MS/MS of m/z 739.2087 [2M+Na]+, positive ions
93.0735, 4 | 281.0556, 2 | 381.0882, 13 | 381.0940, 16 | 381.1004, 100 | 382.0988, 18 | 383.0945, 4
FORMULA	C17H18N4O3S
RDBE	11
SMILES	Cc1[nH]c2ncnc(NC(=O)c3cccc(CS(C)(=O)=O)c3)c2c1C
INSTRUMENT	Bruker timsTOF Pro 2
COLLISION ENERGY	20 eV
CCS	252.9
